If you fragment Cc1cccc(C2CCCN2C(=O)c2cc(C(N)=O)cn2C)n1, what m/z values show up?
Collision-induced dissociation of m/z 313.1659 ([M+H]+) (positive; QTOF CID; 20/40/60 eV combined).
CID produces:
MEDIUM, 5-30%	131.073 [C9H9N+]	132.081 [C9H10N+]	133.088 [C9H11N+]	146.097 [C10H12N+]
LARGE, above 30% of base peak	151.051 [C7H7N2O2+]	189.103 [C11H13N2O+]	296.140 [C17H18N3O2+]	313.166 [C17H21N4O2+]
